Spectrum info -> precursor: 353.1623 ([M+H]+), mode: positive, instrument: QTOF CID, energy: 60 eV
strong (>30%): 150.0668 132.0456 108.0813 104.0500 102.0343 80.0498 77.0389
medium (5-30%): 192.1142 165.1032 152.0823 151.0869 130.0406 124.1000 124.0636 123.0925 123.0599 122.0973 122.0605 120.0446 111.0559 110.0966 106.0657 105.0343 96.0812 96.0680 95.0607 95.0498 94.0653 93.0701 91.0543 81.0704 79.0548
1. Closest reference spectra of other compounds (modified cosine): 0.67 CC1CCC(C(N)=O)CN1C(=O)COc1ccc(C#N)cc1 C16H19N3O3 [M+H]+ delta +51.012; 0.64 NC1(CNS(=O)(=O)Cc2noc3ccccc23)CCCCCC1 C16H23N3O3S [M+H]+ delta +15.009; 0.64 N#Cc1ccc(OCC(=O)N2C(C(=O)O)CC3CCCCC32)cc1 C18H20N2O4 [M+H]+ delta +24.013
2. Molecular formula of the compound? C19H20N4O3
3. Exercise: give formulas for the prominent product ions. 108.0813 C7H10N+, 102.0343 C7H4N+, 77.0389 C6H5+
4. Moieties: amide; nitrile; benzene ring; pyrrolidine
5. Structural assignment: C1CCC2CN(C(=O)COc3ccccc3C#N)CC12c1nc(C)no1
